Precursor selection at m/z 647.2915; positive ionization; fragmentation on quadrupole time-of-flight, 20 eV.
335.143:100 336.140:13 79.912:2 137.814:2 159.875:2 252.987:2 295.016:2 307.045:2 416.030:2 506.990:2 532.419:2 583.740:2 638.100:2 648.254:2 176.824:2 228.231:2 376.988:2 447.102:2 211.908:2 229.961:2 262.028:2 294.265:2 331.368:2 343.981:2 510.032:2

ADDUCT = [2M+Na]+
FORMULA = C15H24N2O3S
